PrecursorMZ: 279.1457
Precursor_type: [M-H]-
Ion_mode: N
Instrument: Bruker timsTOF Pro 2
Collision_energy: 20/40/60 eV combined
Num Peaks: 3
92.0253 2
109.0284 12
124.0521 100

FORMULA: C13H20N4O3
FRAGMENTS: 124.0521 C5H6N3O-; 109.0284 C6H5O2-
SMILES: COc1nccc(NC(=O)NC2CCOC(C)(C)C2)n1
